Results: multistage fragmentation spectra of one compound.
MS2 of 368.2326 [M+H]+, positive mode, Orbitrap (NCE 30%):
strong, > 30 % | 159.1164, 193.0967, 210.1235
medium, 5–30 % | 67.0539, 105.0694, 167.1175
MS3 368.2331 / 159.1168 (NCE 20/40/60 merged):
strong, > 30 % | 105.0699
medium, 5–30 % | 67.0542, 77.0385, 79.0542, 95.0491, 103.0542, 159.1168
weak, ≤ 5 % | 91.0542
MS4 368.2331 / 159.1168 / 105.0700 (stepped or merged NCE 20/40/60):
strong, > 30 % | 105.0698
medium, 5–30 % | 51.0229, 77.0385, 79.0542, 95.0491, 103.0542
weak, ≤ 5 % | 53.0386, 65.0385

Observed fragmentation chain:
C22H30N3O2+, minus C10H15N3O2 gives C12H15+, minus C4H6 gives C8H9+
1. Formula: C22H29N3O2
2. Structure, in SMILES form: CCn1ccnc1C1OCCC1C(=O)NC1(c2cccc(C)c2)CCCC1
